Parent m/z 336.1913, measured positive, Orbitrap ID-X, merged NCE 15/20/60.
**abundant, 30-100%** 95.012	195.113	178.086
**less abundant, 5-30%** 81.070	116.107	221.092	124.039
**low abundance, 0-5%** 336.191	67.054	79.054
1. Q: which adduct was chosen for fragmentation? [M+H]+
2. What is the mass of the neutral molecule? 335.1845
3. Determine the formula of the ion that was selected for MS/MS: C17H26N3O4+
4. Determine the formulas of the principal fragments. 221.092 C11H13N2O3+; 195.113 C10H15N2O2+; 178.086 C10H12NO2+; 124.039 C6H6NO2+; 116.107 C6H14NO+; 95.012 C5H3O2+; 81.070 C6H9+
5. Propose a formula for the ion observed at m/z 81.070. C6H9+
6. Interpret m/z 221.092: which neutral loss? C6H13NO
7. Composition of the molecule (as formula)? C17H25N3O4
8. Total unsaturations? 7
9. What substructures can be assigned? amide, alcohol, urea, piperidine, furan
10. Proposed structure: O=C(NC1CCC(O)CC1)NC1CCN(C(=O)c2ccco2)CC1
